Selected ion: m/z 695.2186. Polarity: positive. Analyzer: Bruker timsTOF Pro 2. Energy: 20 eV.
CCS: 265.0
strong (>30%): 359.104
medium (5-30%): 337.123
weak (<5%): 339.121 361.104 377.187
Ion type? [2M+Na]+. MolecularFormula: C16H20N2O4S.
